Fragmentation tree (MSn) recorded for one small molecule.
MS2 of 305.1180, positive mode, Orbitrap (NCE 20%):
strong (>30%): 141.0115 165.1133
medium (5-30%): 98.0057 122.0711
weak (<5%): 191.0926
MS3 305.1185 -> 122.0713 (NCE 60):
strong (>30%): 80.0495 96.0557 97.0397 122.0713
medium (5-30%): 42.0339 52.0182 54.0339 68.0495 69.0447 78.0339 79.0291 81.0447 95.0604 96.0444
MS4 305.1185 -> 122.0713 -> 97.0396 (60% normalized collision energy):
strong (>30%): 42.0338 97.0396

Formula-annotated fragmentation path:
C13H17N6OS+ -(C7H9N3OS)-> C6H8N3+
- Determine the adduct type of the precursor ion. [M+H]+
- Elemental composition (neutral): C13H16N6OS
- Assigned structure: O=C(NCc1nccs1)N1CCN(c2ncccn2)CC1
